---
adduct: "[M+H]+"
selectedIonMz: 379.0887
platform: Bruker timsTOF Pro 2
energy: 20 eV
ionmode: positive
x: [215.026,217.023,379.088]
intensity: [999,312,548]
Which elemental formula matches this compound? C18H19ClN2O3S. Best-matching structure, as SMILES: CS(=O)(=O)NC1CCN(C(=O)c2cc(-c3ccccc3)ccc2Cl)C1.
